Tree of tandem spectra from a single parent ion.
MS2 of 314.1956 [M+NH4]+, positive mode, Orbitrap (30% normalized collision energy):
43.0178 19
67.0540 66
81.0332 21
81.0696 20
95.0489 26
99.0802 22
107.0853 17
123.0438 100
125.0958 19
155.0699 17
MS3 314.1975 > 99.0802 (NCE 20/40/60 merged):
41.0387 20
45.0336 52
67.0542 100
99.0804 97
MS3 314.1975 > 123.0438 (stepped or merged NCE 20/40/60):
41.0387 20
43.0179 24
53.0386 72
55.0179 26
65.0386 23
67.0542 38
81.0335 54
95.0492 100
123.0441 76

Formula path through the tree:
C16H28NO5+ -(C10H17NO4)-> C6H11O+
C16H28NO5+ -(C9H21NO3)-> C7H7O2+
What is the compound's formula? C16H24O5
Classification: Alcohols and polyols
Propose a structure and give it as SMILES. COC1C(=O)CCC2(CO2)C1(O)C1(C)OC1CC=C(C)C
Molecule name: Ovalicin
